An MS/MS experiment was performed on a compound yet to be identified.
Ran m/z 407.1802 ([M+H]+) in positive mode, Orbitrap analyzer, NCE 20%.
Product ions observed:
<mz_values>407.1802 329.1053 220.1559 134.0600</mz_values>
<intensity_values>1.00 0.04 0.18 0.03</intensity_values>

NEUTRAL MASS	406.1729
PRECURSOR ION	C19H22F3N6O+
FRAGMENTS	220.1559 C11H18N5+
FORMULA	C19H21F3N6O
RDBE	11
GROUPS	urea, benzene ring, piperazine, trifluoromethyl
NAME	4-{3-METHYL-2H,3H-IMIDAZO[1,2-C]PYRIMIDIN-7-YL}-N-[4-(TRIFLUOROMETHYL)PHENYL]PIPERAZINE-1-CARBOXAMIDE
SMILES	CC1CN=C2C=C(N3CCN(C(=O)Nc4ccc(C(F)(F)F)cc4)CC3)N=CN21
